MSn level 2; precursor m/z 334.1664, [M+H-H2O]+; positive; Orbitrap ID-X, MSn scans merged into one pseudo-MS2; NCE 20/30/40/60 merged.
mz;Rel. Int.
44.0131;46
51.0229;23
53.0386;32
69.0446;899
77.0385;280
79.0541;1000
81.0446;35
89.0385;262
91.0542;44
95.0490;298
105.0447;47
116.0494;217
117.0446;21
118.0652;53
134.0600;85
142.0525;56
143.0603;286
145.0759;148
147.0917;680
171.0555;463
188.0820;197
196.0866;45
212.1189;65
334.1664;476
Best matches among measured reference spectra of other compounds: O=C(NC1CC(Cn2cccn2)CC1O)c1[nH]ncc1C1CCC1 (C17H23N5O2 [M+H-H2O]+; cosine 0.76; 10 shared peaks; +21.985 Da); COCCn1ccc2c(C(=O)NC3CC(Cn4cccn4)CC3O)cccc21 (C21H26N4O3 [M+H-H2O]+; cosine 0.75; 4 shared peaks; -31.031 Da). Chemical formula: C19H21N5O2. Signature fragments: 77.0385 = phenyl. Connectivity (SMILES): O=C(NC1CC(Cn2cccn2)CC1O)c1cccc(-c2ccn[nH]2)c1.
